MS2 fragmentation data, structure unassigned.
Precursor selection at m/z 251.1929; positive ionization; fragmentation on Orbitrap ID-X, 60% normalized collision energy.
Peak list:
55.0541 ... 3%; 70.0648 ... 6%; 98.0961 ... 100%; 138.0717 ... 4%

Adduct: [M+H-2H2O]+
Precursor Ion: C13H24BN2O2+
Fragments: 138.0717 C6H9BNO2+; 98.0961 C6H12N+; 70.0648 C4H8N+; 55.0541 C4H7+
Formula: C13H27BN2O4
Groups: carboxylic acid, primary amine, tertiary amine, piperidine
Smiles: NC(CCCCB(O)O)(CCN1CCCCC1)C(=O)O
Name: Arginase inhibitor 1
